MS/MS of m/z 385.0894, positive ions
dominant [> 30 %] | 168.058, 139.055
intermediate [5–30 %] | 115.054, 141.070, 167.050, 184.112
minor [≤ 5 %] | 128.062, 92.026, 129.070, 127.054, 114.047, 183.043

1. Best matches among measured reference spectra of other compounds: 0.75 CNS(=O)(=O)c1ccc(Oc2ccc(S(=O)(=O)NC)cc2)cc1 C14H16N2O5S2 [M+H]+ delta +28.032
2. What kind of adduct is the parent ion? [M+H]+
3. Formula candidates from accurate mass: C16H20N2O5S2 (+2.0 ppm), C11H12F4N6O5 (+4.1 ppm), C12H20N2O10S (-4.5 ppm), C13H17Cl2F3N6 (-5.9 ppm), C12H22FN4O3PS2 (-8.8 ppm); 193 CHNOPSFCl formulas within 10 ppm
4. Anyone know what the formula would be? C16H20N2O5S2
5. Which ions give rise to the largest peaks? 168.058 C12H8O+, 167.050 C12H7O+, 141.070 C11H9+, 139.055 C11H7+
6. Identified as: 4-[4-(dimethylsulfamoyl)phenoxy]-N,N-dimethylbenzene-1-sulfonamide
7. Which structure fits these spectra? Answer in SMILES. CN(C)S(=O)(=O)c1ccc(Oc2ccc(S(=O)(=O)N(C)C)cc2)cc1
8. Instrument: Bruker timsTOF Pro 2
9. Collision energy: 60 eV
10. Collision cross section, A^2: 198.7
